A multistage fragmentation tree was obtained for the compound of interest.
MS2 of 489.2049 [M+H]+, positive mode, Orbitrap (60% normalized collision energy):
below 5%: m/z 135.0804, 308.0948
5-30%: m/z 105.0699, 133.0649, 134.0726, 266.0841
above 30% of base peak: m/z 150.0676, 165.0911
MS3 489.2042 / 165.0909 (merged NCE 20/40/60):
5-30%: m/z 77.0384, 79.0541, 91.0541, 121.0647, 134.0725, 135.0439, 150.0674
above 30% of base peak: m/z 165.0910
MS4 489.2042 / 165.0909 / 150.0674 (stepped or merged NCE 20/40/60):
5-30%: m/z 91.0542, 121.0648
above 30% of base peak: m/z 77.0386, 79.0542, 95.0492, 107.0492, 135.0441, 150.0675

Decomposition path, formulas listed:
C26H26FN6O3+, minus C16H13FN6O gives C10H13O2+, minus CH3 gives C9H10O2+
- Anyone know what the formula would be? C26H25FN6O3
- What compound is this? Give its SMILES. COc1ccc(C(C)NC(=O)CCc2nnc3c4cc(-c5ccc(F)cc5)nn4ccn23)cc1OC
